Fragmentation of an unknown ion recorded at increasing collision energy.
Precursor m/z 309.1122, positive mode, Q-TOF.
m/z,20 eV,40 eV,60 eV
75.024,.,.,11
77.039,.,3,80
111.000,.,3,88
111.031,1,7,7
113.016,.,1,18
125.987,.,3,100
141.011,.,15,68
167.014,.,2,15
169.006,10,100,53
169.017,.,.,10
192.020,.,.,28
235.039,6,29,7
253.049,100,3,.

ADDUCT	[M+H]+
FRAGMENTS	253.049 C10H10ClN4O2+; 235.039 C10H8ClN4O+; 169.006 C8H6ClO2+; 141.011 C7H6ClO+; 113.016 C6H6Cl+; 111.000 C6H4Cl+; 77.039 C6H5+; 75.024 C6H3+
FORMULA	C14H17ClN4O2
SMILES	COc1cc(C(=O)Nc2ncnn2C(C)(C)C)ccc1Cl
